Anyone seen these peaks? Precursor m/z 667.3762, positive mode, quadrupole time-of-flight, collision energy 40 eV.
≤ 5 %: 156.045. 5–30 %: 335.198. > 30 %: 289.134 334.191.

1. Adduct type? [2M+H]+
2. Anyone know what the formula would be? C21H23N3O
3. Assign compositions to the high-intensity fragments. 334.191 C21H24N3O+, 289.134 C19H17N2O+, 156.045 C10H6NO+
4. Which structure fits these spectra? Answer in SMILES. CN(C)Cc1ccc(CN(C)C(=O)c2ccc3ncccc3c2)cc1
